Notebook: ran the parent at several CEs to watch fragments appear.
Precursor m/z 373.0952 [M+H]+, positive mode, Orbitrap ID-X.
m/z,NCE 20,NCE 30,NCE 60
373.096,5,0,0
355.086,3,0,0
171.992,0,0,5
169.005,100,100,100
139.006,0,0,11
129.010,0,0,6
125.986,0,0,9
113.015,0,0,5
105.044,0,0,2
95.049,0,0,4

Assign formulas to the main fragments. 169.005 C8H6ClO2+. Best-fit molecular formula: C19H17ClN2O4. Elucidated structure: COc1cccc(-c2cc(CNC(=O)c3cc(Cl)ccc3OC)no2)c1.
